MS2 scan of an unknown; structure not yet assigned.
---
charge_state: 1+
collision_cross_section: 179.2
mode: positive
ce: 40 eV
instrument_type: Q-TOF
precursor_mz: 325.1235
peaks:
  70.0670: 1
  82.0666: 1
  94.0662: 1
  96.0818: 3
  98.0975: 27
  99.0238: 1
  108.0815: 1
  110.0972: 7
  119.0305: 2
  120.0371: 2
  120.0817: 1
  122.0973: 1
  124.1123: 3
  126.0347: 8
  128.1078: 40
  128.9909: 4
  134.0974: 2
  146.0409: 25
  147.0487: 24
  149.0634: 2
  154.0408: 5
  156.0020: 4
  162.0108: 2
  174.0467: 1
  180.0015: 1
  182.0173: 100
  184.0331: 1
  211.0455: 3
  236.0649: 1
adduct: [M+H]+
formula: C15H18ClFN4O
smiles: CC1(O)CCCN(Cc2cn(-c3ccc(F)c(Cl)c3)nn2)C1
